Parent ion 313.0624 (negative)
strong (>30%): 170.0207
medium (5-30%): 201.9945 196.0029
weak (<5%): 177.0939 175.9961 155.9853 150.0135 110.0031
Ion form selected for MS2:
[M-H]-
Formula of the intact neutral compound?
C14H13F3N2OS
Key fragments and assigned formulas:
201.9945 C8H3F3NS-; 196.0029 C9H4F2NS-; 175.9961 C9H3FNS-; 170.0207 C8H3F3N-; 155.9853 C7H2F2S-
Annotation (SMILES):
N#Cc1ccc(SCC(=O)NCC2CC2)cc1C(F)(F)F
Instrument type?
Bruker timsTOF Pro 2
Which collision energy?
60 eV
Collision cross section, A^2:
176.9
